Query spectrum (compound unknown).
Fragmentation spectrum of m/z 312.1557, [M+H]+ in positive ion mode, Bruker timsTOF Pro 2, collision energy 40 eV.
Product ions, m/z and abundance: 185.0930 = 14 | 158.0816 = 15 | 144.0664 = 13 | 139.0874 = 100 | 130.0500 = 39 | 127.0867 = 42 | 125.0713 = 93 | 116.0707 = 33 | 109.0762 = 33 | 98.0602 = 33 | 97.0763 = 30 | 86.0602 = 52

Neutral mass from [M+H]+: 312.1557 - 1.0073 = 311.1484 Da.
formula_candidates=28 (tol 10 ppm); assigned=C14H21N3O5; error=+1.0 ppm; rdbe=6
Fragment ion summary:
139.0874 C7H11N2O+, loss of C7H11NO4
130.0500 C5H8NO3+, loss of C9H14N2O2
127.0867 C6H11N2O+, loss of C8H11NO4
125.0713 C6H9N2O+, loss of C8H13NO4
116.0707 C5H10NO2+, loss of C9H12N2O3
109.0762 C6H9N2+, loss of C8H13NO5
98.0602 C5H8NO+, loss of C9H14N2O4
97.0763 C5H9N2+, loss of C9H13NO5
86.0602 C4H8NO+, loss of C10H14N2O4
Our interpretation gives 2-(4-{2-[(1,3,5-trimethyl-1H-pyrazol-4-yl)oxy]acetyl}morpholin-3-yl)acetic acid (C14H21N3O5): Cc1nn(C)c(C)c1OCC(=O)N1CCOCC1CC(=O)O
